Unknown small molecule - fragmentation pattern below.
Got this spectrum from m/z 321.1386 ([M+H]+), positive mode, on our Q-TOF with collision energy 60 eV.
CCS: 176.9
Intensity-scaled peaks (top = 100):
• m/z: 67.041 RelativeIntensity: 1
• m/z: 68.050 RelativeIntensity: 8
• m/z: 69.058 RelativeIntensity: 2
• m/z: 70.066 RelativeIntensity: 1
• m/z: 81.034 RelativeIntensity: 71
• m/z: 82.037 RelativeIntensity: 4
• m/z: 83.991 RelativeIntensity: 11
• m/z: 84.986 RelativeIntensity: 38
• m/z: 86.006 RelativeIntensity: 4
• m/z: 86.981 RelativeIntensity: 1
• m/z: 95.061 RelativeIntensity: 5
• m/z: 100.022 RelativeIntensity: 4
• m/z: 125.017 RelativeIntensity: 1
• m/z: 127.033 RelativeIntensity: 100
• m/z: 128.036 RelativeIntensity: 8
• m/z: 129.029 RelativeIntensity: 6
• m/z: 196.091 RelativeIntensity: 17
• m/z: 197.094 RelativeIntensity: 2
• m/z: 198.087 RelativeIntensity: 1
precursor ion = C15H21N4O2S+
fragments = 196.091 C9H14N3S+; 127.033 C5H7N2S+; 95.061 C5H7N2+; 84.986 C2HN2S+; 83.991 C3H2NS+; 81.034 C5H5O+; 68.050 C4H6N+
formula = C15H20N4O2S
rdbe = 8
smiles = CCCc1nnc(N2CCCC2C(=O)NCc2ccco2)s1
